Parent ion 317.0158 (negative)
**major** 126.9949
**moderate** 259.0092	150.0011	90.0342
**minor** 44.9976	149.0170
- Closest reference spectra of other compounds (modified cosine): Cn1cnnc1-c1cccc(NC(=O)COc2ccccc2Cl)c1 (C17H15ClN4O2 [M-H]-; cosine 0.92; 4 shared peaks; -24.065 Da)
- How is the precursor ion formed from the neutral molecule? [M-H]-
- Proposed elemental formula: C15H11ClN2O2S
- Structure, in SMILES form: O=C(COc1ccc(Cl)cc1)Nc1ccc2ncsc2c1
- Instrument: Orbitrap ID-X
- Which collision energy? NCE 60
